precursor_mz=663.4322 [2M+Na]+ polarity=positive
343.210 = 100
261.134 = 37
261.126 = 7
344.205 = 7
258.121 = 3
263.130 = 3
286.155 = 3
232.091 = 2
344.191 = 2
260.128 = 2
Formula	C17H28N4O2
Precursor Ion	C34H56N8NaO4+
Fragments	343.210 C17H28N4NaO2+, 261.134 C13H17N4O2+, 258.121 C12H17N3NaO2+
Groups	amide; tertiary amine; pyrrolidine; pyrazole
Smiles	Cc1c(NC(=O)C2CCN(C)C2)c(=O)n(C2CCCCC2)n1C
Instrument	Bruker timsTOF Pro 2
Collision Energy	60 eV
Ccs	260.7
